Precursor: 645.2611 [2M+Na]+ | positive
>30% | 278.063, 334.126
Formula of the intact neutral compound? C16H22FNO2S
Q: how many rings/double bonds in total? 6
Which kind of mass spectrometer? Bruker timsTOF Pro 2
CE: 20/40/60 eV combined
CCS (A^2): 259.6
